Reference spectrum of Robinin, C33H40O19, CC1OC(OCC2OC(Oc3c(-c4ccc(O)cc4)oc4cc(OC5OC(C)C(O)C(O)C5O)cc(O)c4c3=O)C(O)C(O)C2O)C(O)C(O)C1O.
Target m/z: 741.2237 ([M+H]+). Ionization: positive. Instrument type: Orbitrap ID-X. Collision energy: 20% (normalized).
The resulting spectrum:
287.055 [100](C15H11O6+) 433.113 [82](C21H21O10+) 85.028 [12](C4H5O2+) 129.054 [11](C6H9O3+) 71.049 [5](C4H7O+) 147.065 [4](C6H11O4+)
